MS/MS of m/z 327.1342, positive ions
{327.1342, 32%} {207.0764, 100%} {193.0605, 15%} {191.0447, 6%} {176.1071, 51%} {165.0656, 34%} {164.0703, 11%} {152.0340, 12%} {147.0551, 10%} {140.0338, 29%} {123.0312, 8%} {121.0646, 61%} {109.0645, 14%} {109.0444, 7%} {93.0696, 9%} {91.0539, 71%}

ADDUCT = [M+H]+
FORMULA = C18H18N2O4
PRECURSOR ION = C18H19N2O4+
FRAGMENTS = 207.0764 C10H11N2O3+, 193.0605 C9H9N2O3+, 176.1071 C11H14NO+, 165.0656 C8H9N2O2+, 152.0340 C7H6NO3+, 121.0646 C8H9O+, 109.0645 C7H9O+, 91.0539 C7H7+
SMILES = c1ccc(OC)c(CN(C(=O)c2cncc(C(=O)O)c2)C2CC2)c1
INSTRUMENT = Orbitrap ID-X
COLLISION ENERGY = stepped or merged NCE 20/30/60
